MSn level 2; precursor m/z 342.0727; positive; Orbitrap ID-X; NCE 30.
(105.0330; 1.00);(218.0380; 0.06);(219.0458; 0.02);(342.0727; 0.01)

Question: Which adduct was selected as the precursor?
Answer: [M+H]+
Question: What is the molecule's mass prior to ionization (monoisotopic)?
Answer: 341.0657
Question: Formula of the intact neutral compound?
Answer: C17H15N3OS2
Question: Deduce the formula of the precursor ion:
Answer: C17H16N3OS2+
Question: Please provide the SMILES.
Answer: Cc1ccc(SCc2nnc(NC(=O)c3ccccc3)s2)cc1
